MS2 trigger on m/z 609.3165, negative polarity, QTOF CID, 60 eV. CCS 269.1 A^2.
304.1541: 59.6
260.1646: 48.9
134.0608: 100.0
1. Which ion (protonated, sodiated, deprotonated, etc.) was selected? [2M-H]-
2. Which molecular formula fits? C17H23NO4
3. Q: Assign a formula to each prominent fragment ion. 304.1541 C17H22NO4-; 260.1646 C16H22NO2-; 134.0608 C8H8NO-
4. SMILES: Cc1ccc(C(=O)O)cc1C(=O)NC1CC(OC(C)(C)C)C1
